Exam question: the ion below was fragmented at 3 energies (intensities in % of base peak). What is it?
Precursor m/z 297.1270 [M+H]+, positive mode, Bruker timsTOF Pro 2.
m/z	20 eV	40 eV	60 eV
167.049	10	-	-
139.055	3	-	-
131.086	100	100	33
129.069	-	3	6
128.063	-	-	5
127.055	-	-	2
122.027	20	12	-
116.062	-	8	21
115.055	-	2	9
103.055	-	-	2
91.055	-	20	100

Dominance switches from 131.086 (C10H11+) to 91.055 (C7H7+) across the collision energy range.
What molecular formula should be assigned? C14H20N2O3S
Structure, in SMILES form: CC(NS(C)(=O)=O)C(=O)NC1c2ccccc2CC1C
